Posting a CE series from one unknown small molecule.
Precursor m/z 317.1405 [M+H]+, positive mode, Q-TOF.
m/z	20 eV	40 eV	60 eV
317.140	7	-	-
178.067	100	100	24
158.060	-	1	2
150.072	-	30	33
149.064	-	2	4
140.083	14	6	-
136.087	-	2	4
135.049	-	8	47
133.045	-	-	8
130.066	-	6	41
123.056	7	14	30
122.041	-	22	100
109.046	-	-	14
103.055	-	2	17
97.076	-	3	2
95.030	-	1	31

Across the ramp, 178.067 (C10H9FNO+) is the base peak at the low end and 122.041 (C7H5FN+) at the high end.
fragments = 178.067 C10H9FNO+; 150.072 C9H9FN+; 135.049 C8H6FN+; 122.041 C7H5FN+; 109.046 C7H6F+; 95.030 C6H4F+
formula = C16H17FN4O2
smiles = Cc1nn(C)cc1C(=O)NC1CC(=O)N(c2ccccc2F)C1
